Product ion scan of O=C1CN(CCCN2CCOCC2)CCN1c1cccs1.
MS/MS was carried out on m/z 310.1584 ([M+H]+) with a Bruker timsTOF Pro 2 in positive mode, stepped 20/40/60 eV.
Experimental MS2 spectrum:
No.|ProductMz|Intensity|assignment
1|100.0761|74|C5H10NO+
2|126.0375|8|C6H8NS+
3|128.1074|68|C7H14NO+
4|167.0642|51|C8H11N2S+
5|169.0797|6|C8H13N2S+
6|195.0591|8|C9H11N2OS+
7|223.0904|61|C11H15N2OS+
8|310.1591|100|C15H24N3O2S+
